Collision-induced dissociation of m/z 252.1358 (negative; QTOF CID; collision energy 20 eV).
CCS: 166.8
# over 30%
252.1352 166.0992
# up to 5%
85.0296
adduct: [M-H]-
neutral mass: 253.1426
formula: C12H19N3O3
precursor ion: C12H18N3O3-
fragments: 166.0992 C8H12N3O-
groups: carboxylic acid; amide; pyrazole
smiles: CC(C)(C)c1cc(C(=O)NCC(C)C(=O)O)[nH]n1
